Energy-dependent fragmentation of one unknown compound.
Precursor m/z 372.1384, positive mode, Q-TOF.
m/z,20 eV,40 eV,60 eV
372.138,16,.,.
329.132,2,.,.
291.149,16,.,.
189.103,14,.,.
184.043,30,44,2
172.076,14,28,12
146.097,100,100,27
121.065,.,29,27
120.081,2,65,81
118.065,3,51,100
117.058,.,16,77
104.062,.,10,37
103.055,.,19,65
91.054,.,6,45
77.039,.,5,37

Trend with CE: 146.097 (C10H12N+) dominant early, 118.065 (C8H8N+) dominant late.
Q: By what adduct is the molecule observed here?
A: [M+H]+
Q: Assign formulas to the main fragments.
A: 291.149 C19H19N2O+; 189.103 C11H13N2O+; 184.043 C8H10NO2S+; 172.076 C11H10NO+; 146.097 C10H12N+; 120.081 C8H10N+; 118.065 C8H8N+; 117.058 C8H7N+
Q: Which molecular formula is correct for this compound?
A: C19H21N3O3S
Q: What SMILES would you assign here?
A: CCn1c(C(=O)NC(C)c2ccc(S(N)(=O)=O)cc2)cc2ccccc21
